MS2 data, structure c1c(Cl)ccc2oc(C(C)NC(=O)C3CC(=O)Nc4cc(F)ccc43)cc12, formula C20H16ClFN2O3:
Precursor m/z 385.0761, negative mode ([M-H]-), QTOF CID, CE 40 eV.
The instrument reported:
strong (>30%): 162.036 164.052
medium (5-30%): 134.041 146.042 150.996 153.011 194.038 202.068
weak (<5%): 136.057 150.036 179.028 190.031 245.074
Collision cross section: 194.0
